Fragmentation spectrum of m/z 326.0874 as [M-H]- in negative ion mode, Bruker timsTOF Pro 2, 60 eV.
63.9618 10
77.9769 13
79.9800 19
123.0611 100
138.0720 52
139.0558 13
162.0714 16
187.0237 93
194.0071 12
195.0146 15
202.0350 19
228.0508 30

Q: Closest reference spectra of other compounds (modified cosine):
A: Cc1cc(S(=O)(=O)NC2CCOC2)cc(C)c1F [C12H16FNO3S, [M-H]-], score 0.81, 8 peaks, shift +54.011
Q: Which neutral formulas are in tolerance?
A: C15H18FNO4S (+1.9 ppm), C14H17NO8 (-2.3 ppm), C13H18ClN5OS (+8.0 ppm); 62 CHNOPSFCl formulas within 10 ppm
Q: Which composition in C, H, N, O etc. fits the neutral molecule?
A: C15H18FNO4S
Q: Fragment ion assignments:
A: 228.0508 C10H11FNO2S-, 202.0350 C8H9FNO2S-, 187.0237 C8H8FO2S-, 123.0611 C8H8F-, 79.9800 H2NO2S-
Q: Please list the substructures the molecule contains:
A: carboxylic acid, sulfonamide, benzene ring, pyrrolidine, aryl fluoride
Q: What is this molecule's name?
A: 7-(4-fluoro-3,5-dimethylbenzenesulfonyl)-7-azabicyclo[2.2.1]heptane-2-carboxylic acid
Q: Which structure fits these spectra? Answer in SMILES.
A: OC(=O)C1CC2CCC1N2S(=O)(=O)c1cc(C)c(F)c(C)c1
